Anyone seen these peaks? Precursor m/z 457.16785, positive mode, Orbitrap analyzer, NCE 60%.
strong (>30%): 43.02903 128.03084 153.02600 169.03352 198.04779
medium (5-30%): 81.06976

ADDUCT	[M+H]+
FORMULA	C23H22F2N4O4
CLASS	Benzene and substituted derivatives / Anilides
GROUPS	carboxylic acid; amide; aniline nitrogen; benzene ring; aryl fluoride
SMILES	O=C(O)CC1CCC(c2ccc(NC(=O)c3nnc(Nc4ccc(F)c(F)c4)o3)cc2)CC1
